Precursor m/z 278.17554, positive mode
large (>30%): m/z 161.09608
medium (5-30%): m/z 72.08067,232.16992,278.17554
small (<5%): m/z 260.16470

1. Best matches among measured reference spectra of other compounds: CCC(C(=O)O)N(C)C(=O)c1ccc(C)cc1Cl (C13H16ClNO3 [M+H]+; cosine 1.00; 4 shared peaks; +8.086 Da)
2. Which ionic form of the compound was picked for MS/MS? [M+H]+
3. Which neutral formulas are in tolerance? C9H23N7OS (-0.8 ppm), C16H23NO3 (+1.7 ppm), C13H24FNO4 (-2.4 ppm), C14H25F2NS (+2.5 ppm), C11H24ClN5O (+4.8 ppm)
4. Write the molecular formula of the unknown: C16H23NO3
5. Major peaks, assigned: 232.16992 C15H22NO+; 161.09608 C11H13O+; 72.08067 C4H10N+
6. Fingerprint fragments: 72.08067 = valine immonium
7. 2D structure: CC(C)C(NC(=O)c1ccc(C(C)(C)C)cc1)C(=O)O
8. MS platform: Orbitrap ID-X
9. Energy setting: 15% (normalized)
